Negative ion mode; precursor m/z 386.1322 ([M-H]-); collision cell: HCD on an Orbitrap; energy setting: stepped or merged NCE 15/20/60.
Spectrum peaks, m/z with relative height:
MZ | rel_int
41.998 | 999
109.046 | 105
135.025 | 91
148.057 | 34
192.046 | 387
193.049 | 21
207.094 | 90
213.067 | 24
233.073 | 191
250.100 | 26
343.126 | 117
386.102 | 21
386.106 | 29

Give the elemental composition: C20H19F2N3O3
Give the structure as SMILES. c1ccc(F)c(C2C(=O)NCCN2C(=O)CNC(=O)Cc2cccc(F)c2)c1
So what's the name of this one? 2-(3-fluorophenyl)-N-{2-[2-(2-fluorophenyl)-3-oxopiperazin-1-yl]-2-oxoethyl}acetamide
